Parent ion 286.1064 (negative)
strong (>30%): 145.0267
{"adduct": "[M-H]-", "neutral_mass": "287.1133", "formula": "C14H16F3NO2", "precursor_ion": "C14H15F3NO2-", "fragments": "145.0267 C7H4F3-", "name": "N-(2-hydroxycyclohexyl)-2-(trifluoromethyl)benzamide", "smiles": "O=C(NC1CCCCC1O)c1ccccc1C(F)(F)F", "instrument": "Bruker timsTOF Pro 2", "collision_energy": "40 eV", "ccs": "171.2"}
